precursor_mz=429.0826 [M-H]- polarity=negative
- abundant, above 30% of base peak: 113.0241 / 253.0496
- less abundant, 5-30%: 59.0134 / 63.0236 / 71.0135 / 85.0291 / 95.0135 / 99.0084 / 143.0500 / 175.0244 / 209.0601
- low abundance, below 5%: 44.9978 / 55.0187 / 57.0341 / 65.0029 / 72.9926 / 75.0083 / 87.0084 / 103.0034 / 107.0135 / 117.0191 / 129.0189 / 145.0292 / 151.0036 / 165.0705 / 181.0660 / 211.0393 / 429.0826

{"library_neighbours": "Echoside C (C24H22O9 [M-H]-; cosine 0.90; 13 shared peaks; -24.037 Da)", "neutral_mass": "430.0900", "formula": "C21H18O10", "class": "Flavonoids / Flavonoid glycosides", "np_class": "Shikimates and Phenylpropanoids; Flavonoids", "smiles": "O=C(O)C1OC(Oc2cc(O)c3c(=O)cc(-c4ccccc4)oc3c2)C(O)C(O)C1O", "name": "Chrysin 7-glucuronide", "main_genus": "Scutellaria", "instrument": "Orbitrap ID-X", "collision_energy": "merged NCE 20/30/60"}
